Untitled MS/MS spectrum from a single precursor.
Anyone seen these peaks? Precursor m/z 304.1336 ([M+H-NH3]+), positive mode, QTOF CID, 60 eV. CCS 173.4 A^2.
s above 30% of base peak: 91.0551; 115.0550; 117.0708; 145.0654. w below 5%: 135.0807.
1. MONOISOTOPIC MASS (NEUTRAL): 320.1525
2. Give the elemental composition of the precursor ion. C20H18NO2+
3. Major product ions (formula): 145.0654 C10H9O+; 117.0708 C9H9+; 115.0550 C9H7+; 91.0551 C7H7+
4. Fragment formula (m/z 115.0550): C9H7+
5. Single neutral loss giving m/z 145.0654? C10H9NO
6. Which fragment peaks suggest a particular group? 91.0551 = benzyl/tropylium
7. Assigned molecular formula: C20H20N2O2
8. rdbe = 12
9. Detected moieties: amide; benzene ring
10. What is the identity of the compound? (3S)-2-(2,3-dihydro-1H-indene-5-carbonyl)-1,2,3,4-tetrahydroisoquinoline-3-carboxamide
11. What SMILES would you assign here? NC(=O)C1Cc2ccccc2CN1C(=O)c1ccc2c(c1)CCC2
